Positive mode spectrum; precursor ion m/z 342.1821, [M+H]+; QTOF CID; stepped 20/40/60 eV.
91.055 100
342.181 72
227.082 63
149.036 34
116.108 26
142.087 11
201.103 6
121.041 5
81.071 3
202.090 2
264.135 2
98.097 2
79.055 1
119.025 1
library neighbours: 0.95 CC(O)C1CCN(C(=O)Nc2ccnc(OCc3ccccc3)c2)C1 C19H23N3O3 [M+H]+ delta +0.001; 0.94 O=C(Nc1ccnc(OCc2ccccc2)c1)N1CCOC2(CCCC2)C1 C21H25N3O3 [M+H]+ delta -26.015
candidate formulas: C12H29ClN5O2P (+0.2 ppm), C19H23N3O3 (+2.6 ppm), C14H23F4N3O2 (+6.4 ppm), C19H26ClF2N (+7.7 ppm); 41 CHNOPSFCl formulas within 10 ppm
formula: C19H23N3O3
fragments: 227.082 C13H11N2O2+, 201.103 C12H13N2O+, 149.036 C7H5N2O2+, 142.087 C7H12NO2+, 121.041 C6H5N2O+, 116.108 C6H14NO+, 91.055 C7H7+, 81.071 C6H9+
smiles: CC1CN(C(=O)Nc2ccnc(OCc3ccccc3)c2)CC1CO
name: (3S,4S)-N-[2-(benzyloxy)pyridin-4-yl]-3-(hydroxymethyl)-4-methylpyrrolidine-1-carboxamide
